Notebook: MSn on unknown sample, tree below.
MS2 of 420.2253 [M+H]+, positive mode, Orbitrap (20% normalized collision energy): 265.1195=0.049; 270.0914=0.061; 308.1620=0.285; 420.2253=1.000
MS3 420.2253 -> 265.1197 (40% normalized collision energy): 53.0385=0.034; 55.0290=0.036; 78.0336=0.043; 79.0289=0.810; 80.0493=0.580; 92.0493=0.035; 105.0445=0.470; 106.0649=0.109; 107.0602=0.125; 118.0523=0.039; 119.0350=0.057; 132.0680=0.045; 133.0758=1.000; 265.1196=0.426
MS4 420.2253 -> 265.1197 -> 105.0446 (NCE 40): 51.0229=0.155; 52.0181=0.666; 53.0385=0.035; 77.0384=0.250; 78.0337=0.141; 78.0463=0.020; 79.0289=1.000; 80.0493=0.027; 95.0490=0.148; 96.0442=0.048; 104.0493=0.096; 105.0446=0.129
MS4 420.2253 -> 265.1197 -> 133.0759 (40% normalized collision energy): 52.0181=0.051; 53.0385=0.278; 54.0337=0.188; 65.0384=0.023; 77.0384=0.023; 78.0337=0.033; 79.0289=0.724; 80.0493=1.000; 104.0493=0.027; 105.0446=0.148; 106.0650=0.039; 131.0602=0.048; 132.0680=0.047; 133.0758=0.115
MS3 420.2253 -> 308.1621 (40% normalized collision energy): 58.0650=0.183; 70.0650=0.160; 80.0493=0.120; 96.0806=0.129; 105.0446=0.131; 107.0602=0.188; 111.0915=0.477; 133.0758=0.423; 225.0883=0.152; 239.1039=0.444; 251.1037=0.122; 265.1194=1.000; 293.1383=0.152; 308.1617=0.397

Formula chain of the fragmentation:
C21H26N9O+ -(C7H13N3O)-> C14H13N6+ -(C8H8N4)-> C6H5N2+
C21H26N9O+ -(C5H8N2O)-> C16H18N7+
FORMULA: C21H25N9O
SMILES: CC(C)c1noc(CN2CCCN(c3ccc4nnc(-c5cccnc5)n4n3)CC2)n1
